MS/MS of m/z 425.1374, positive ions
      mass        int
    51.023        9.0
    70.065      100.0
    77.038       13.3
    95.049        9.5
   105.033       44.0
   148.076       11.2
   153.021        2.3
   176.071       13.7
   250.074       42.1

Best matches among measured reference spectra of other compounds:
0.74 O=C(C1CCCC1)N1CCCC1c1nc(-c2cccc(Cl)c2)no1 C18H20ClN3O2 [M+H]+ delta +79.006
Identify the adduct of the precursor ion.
[M+H]+
Based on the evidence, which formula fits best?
C22H21ClN4O3
Can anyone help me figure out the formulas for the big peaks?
250.074 C12H13ClN3O+; 176.071 C10H10NO2+; 148.076 C9H10NO+; 105.033 C7H5O+; 95.049 C6H7O+; 77.038 C6H5+; 70.065 C4H8N+; 51.023 C4H3+
Indicative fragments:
105.033 = benzoyl, 77.038 = phenyl, 70.065 = pyrrolinium (proline/pyrrolidine immonium)
Inferred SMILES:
CC(NC(=O)c1ccccc1)C(=O)N1CCCC1c1nc(-c2cccc(Cl)c2)no1
Name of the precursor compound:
N-(1-{2-[3-(3-CHLOROPHENYL)-1,2,4-OXADIAZOL-5-YL]PYRROLIDIN-1-YL}-1-OXOPROPAN-2-YL)BENZAMIDE
Instrument:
Orbitrap ID-X, MSn scans merged into one pseudo-MS2
Which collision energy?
merged NCE 15/20/40/60
